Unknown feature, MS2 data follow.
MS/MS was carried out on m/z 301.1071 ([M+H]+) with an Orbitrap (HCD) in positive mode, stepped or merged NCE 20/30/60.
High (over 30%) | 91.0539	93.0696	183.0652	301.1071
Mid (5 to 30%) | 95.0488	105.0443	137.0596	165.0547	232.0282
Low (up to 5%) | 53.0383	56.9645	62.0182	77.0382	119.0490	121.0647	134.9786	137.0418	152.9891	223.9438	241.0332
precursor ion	C17H17O5+
diagnostic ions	77.0382 = phenyl
formula	C17H16O5
smiles	c1ccccc1C(=O)COC(=O)C1C2CC3OC(=O)C1C3C2
